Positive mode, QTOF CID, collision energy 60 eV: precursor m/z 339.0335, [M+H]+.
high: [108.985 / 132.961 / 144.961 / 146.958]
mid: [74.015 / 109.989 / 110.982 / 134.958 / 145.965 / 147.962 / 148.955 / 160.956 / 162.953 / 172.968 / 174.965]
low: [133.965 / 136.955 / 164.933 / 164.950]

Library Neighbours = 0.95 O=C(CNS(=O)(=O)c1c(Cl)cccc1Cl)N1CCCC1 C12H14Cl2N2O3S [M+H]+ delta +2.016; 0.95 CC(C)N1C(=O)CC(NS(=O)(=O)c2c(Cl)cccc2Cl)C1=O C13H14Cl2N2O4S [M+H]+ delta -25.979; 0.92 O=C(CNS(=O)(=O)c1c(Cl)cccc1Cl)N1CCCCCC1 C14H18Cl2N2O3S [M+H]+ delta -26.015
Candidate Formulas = C12H16Cl2N2O3S (+1.0 ppm), C9H9F6N2O3P (+2.1 ppm), C13H9Cl2FN6 (+3.7 ppm), C7H10ClF3N4O6 (+6.3 ppm); 126 CHNOPSFCl formulas within 10 ppm
Formula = C12H16Cl2N2O3S
Smiles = CC(C)NC(=O)C(C)NS(=O)(=O)c1c(Cl)cccc1Cl
Name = 2-(2,6-dichlorobenzenesulfonamido)-N-(propan-2-yl)propanamide
